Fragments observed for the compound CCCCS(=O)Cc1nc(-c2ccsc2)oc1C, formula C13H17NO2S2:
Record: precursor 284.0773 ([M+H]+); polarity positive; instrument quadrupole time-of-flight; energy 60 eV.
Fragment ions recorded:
strong (>30%): 110.007
medium (5-30%): 82.995 112.002
CCS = 164.2
